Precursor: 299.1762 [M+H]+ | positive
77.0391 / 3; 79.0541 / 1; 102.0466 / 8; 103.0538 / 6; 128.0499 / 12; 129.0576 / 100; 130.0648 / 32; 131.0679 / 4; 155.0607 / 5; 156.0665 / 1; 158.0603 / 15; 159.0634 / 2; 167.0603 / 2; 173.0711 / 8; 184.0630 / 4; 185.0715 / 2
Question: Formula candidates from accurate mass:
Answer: C18H22N2O2 (+2.7 ppm), C16H27O3P (-2.9 ppm), C12H24F2N2O4 (-5.0 ppm); 23 CHNOPSFCl formulas within 10 ppm
Question: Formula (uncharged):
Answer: C18H22N2O2
Question: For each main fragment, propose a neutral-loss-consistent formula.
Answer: 173.0711 C10H9N2O+, 158.0603 C10H8NO+, 155.0607 C10H7N2+, 129.0576 C9H7N+, 128.0499 C9H6N+
Question: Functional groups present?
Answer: amide, alcohol, benzene ring, pyridine
Question: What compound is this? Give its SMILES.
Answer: N(CC1(O)CCCCCC1)C(=O)c1cccc2ncccc12
Question: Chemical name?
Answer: N-[(1-hydroxycycloheptyl)methyl]quinoline-5-carboxamide
Question: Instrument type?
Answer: Bruker timsTOF Pro 2
Question: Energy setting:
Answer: 60 eV
Question: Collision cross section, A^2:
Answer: 179.0
